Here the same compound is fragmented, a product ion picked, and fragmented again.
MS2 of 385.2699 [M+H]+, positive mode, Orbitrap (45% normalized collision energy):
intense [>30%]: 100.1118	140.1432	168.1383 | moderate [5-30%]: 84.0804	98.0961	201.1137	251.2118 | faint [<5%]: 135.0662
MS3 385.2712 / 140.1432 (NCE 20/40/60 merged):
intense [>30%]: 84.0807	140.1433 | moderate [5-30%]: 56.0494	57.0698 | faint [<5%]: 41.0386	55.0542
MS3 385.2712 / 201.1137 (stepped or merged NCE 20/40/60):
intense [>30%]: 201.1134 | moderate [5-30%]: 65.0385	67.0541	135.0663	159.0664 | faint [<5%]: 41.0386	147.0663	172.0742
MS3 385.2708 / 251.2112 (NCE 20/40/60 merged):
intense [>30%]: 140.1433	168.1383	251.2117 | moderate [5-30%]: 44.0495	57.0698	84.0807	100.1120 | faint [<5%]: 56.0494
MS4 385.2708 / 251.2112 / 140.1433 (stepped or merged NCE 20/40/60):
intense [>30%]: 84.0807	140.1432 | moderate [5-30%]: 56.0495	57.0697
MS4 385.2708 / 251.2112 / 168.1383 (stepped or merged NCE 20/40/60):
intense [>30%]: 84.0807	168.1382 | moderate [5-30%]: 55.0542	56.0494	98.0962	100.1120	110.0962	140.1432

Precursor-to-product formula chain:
C21H33N6O+, minus C12H15N5O gives C9H18N+
C21H33N6O+, minus C10H20N2O gives C11H13N4+
C21H33N6O+, minus C6H6N4 gives C15H27N2O+, minus C6H9NO gives C9H18N+
C21H33N6O+, minus C6H6N4 gives C15H27N2O+, minus C5H9N gives C10H18NO+
Question: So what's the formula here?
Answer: C21H32N6O
Question: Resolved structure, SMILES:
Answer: CC(C)CN1CCCC(C(=O)NCC(Nc2ncnn3cccc23)C2CC2)C1
